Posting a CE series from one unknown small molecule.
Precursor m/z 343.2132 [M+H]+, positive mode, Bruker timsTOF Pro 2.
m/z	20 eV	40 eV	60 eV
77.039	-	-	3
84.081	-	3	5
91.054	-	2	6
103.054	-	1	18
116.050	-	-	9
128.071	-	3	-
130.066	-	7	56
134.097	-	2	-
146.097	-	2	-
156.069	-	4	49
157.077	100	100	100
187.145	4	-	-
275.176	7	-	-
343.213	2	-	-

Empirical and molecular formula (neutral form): C19H26N4O2. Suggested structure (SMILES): CC(C)OC(=O)N1CCC(NC(c2ccccc2)c2ncc[nH]2)CC1.
